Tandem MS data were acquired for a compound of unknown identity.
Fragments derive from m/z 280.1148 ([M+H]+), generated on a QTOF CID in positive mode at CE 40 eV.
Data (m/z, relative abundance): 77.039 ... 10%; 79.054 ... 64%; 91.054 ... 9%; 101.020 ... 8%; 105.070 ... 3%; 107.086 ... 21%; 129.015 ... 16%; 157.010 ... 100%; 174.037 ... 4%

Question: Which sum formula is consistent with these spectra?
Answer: C15H15F2NO2
Question: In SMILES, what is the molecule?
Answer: O=C(NC1C2C3CCC(C3)C12)c1c(F)ccc(O)c1F
Question: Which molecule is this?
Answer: 2,6-difluoro-3-hydroxy-N-{tricyclo[3.2.1.0,2,4]octan-3-yl}benzamide
